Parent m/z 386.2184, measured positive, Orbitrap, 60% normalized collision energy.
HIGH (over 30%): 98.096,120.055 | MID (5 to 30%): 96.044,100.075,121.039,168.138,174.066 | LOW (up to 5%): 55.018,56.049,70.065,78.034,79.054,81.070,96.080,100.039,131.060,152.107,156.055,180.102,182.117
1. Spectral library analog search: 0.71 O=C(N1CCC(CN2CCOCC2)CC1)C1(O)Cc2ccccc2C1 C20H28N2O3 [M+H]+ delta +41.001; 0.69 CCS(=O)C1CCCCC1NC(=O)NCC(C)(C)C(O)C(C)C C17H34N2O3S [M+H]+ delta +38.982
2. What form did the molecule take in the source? [M+H]+
3. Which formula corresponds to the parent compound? C20H27N5O3
4. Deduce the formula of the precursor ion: C20H28N5O3+
5. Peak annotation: 120.055 C6H6N3+; 100.075 C5H10NO+; 98.096 C6H12N+
6. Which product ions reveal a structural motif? 100.075 = methylene-morpholinium
7. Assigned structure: O=C(CCc1nc(-c2ccccn2)no1)N1CCC(CN2CCOCC2)CC1
